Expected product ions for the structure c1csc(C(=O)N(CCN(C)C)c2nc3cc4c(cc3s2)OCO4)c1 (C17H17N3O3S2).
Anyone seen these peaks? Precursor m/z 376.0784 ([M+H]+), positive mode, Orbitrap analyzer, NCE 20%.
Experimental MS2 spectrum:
#MZ | Abundance
72.0806 | 57
110.9899 | 7
331.0203 | 100
376.0780 | 53
